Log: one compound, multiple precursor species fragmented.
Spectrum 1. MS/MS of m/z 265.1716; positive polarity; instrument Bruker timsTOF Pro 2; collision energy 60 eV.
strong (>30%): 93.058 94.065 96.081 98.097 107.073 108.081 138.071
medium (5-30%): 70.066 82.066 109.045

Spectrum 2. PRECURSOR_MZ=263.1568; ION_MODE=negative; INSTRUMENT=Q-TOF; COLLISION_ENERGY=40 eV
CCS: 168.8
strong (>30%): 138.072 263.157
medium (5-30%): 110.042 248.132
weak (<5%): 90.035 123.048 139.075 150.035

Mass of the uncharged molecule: 264.1643 from 265.1716 as [M+H]+, 264.1641 from 263.1568 as [M-H]-.
Formula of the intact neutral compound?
C15H21FN2O
Main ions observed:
from the [M+H]+ precursor, 138.071 C8H9FN+, 108.081 C7H10N+, 98.097 C6H12N+, 94.065 C6H8N+, 93.058 C6H7N+
SMILES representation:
CCc1cc(NC(=O)C2CCN(C)CC2)ccc1F
Assigned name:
N-(3-ethyl-4-fluorophenyl)-1-methylpiperidine-4-carboxamide
